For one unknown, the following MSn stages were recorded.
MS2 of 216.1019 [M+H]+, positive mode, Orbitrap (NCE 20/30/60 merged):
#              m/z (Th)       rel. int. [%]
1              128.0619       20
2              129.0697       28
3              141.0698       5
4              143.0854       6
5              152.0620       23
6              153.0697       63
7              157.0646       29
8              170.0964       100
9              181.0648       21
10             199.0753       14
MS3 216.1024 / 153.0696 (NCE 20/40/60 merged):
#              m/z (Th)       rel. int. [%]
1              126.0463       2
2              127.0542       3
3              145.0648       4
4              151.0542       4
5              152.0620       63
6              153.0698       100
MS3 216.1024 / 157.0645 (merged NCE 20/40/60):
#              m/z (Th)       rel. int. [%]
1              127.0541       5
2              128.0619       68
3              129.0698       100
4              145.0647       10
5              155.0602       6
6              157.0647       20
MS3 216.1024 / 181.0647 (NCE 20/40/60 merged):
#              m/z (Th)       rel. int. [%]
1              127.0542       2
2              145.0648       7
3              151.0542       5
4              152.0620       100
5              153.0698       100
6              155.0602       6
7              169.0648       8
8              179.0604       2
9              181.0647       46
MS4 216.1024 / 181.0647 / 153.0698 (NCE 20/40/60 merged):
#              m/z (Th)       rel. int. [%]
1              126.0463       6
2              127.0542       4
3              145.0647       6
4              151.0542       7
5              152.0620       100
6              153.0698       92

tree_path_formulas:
C13H14NO2+, minus CH5NO2 gives C12H9+
C13H14NO2+, minus C2H5NO gives C11H9O+
C13H14NO2+, minus H5NO gives C13H9O+, minus CO gives C12H9+
Formula	C13H13NO2
Smiles	NC(Cc1ccc2ccccc2c1)C(=O)O
Name	3-(2-Naphthyl)-L-alanine
